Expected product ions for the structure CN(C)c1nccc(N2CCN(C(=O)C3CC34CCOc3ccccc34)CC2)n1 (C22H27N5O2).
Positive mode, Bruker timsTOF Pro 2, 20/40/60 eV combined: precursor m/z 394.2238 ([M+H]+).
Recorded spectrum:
> 30 %: 394.2257 | 5–30 %: 141.0707,144.0578,159.0814,165.1143,169.0663,187.0762,208.1565 | ≤ 5 %: 91.0549,115.0550,131.0499,131.0863,139.0988
